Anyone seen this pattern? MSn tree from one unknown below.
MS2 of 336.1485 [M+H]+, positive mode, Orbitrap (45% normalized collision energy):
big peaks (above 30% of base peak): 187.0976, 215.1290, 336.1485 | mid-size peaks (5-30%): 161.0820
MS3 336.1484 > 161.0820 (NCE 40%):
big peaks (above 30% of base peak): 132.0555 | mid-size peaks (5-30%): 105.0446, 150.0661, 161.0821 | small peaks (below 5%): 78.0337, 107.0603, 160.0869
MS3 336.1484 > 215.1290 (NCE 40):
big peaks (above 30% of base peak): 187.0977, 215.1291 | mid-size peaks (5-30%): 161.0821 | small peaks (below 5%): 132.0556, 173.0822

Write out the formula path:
C15H22N5O2S+ -(C7H13NO2S)-> C8H9N4+
C15H22N5O2S+ -(C3H7NO2S)-> C12H15N4+
formula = C15H21N5O2S
smiles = Cn1ccc2c(N3CCCC(NS(=O)(=O)C4CC4)C3)ncnc21
